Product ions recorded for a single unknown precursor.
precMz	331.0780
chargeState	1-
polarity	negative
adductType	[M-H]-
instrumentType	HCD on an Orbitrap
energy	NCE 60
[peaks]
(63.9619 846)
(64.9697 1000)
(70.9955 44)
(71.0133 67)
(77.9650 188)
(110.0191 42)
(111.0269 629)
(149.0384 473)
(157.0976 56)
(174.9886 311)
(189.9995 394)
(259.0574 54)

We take [M-H]-, so the intact neutral weighs 331.0780 + 1.0073 = 332.0853 Da.
Accurate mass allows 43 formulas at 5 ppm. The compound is C13H20N2O4S2 (-3.5 ppm, 5 rings plus double bonds).
Fragment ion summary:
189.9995 C6H8NO2S2-, loss of C7H11NO2
174.9886 C6H7O2S2-, loss of C7H12N2O2
157.0976 C7H13N2O2-, loss of C6H6O2S2
149.0384 C4H9N2O2S-, loss of C9H10O2S
111.0269 C6H7S-, loss of C7H12N2O4S
77.9650 NO2S-, loss of C13H19NO2S
71.0133 C3H3O2-, loss of C10H16N2O2S2
64.9697 HO2S-, loss of C13H18N2O2S
63.9619 O2S-, loss of C13H19N2O2S
Product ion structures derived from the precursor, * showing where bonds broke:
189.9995 *N(*)S(=O)(=O)c1sc(C)cc1C
174.9886 *S(=O)(=O)c1sc(C)cc1C
157.0976 *N1CCN(CCC(=O)O)CC1
149.0384 *N1CCN(S(*)(=O)=O)CC1
Final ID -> c1(S(=O)(=O)N2CCN(CCC(=O)O)CC2)sc(C)cc1C | C13H20N2O4S2
